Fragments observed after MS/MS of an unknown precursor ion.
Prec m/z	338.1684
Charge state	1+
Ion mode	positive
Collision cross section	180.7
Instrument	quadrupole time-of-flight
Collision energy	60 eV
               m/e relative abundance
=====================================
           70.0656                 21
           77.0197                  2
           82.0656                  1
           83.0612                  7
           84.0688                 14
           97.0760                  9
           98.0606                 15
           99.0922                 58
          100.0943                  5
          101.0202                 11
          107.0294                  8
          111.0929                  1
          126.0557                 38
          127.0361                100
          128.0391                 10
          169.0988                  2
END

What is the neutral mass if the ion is [M+H]+? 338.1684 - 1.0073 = 337.1611 Da.
35 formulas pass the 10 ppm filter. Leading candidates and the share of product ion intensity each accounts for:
C14H22F3N3O3 -0.6 ppm, 96%
C12H27N5O2S2 +1.5 ppm, 95%
C17H21F2N3O2 +2.8 ppm, 98%
C12H22ClF2N7 +5.3 ppm, 96%
C14H25F2N3O2S -7.2 ppm, 96%
Coverage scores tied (C17H21F2N3O2, C14H22F3N3O3); formula set to C17H21F2N3O2 (+2.8 ppm, RDBE 8).
So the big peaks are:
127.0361 C7H5F2+, loss of C10H17N3O2
126.0557 C6H8NO2+, loss of C11H14F2N2
99.0922 C5H11N2+, loss of C12H11F2NO2
98.0606 C5H8NO+, loss of C12H14F2N2O
70.0656 C4H8N+, loss of C13H14F2N2O2; pyrrolinium (proline/pyrrolidine immonium)
These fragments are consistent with 1-(2-{4-[(2,3-difluorophenyl)methyl]piperazin-1-yl}ethyl)pyrrolidine-2,5-dione, C17H21F2N3O2 (O=C1CCC(=O)N1CCN1CCN(Cc2cccc(F)c2F)CC1).
